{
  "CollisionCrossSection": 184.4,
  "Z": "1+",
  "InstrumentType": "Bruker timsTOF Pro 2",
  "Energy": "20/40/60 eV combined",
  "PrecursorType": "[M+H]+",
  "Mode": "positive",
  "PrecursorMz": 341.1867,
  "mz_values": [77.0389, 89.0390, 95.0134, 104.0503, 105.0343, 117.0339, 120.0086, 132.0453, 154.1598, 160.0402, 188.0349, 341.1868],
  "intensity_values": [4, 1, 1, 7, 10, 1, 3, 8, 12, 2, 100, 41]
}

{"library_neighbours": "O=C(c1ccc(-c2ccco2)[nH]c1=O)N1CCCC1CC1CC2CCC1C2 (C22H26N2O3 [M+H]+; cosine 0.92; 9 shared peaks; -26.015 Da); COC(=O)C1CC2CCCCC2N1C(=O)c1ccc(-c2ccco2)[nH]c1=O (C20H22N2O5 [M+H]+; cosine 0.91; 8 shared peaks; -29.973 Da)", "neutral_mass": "340.1787", "candidate_formulas": "C13H24N8OS (+0.1 ppm), C12H26ClFN6O2 (+1.3 ppm), C20H24N2O3 (+2.1 ppm), C18H29O4P (-2.7 ppm), C13H21FN8O2 (+6.7 ppm); 41 CHNOPSFCl formulas within 10 ppm", "formula": "C20H24N2O3", "fragments": "188.0349 C10H6NO3+, 154.1598 C10H20N+, 132.0453 C8H6NO+, 105.0343 C7H5O+, 104.0503 C7H6N+", "smiles": "O=C(c1ccc(-c2ccco2)[nH]c1=O)N1CCC2(CCCCC2)CC1"}
